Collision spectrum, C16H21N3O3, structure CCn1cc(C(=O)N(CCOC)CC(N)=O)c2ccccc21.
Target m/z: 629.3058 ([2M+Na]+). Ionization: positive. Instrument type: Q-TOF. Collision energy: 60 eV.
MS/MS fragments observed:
> 30 %: 326.147
5–30 %: 208.109, 236.081, 119.050, 172.078, 180.112
≤ 5 %: 180.116, 106.065, 308.136, 126.103, 110.057
Collision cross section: 244.1
